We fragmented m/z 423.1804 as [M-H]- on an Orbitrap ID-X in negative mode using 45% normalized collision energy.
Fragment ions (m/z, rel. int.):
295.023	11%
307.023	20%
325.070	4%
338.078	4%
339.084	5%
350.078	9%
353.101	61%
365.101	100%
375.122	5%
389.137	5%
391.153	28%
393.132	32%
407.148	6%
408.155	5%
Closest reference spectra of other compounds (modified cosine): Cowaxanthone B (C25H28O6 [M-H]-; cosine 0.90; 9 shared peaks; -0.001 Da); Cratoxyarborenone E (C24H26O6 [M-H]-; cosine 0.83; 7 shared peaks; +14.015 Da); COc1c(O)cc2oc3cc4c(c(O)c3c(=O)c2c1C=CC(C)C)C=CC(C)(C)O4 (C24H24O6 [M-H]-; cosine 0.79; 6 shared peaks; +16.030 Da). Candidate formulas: C19H29N4O5P (+0.3 ppm), C16H27F3N6O2S (+2.0 ppm), C25H28O6 (-2.2 ppm), C12H26FN10O4P (+3.9 ppm); 74 CHNOPSFCl formulas within 5 ppm. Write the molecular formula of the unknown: C25H28O6. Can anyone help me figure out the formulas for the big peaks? 407.148 C24H23O6-; 393.132 C23H21O6-; 391.153 C24H23O5-; 389.137 C24H21O5-; 353.101 C20H17O6-. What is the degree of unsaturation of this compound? 12. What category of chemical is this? Benzopyrans / 1-benzopyrans. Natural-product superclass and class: Shikimates and Phenylpropanoids; Xanthones; Plant xanthones. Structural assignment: COc1cc2oc3cc(O)c(OC)c(CC=C(C)C)c3c(=O)c2c(O)c1CC=C(C)C. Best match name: beta-Mangostin. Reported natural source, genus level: Garcinia.
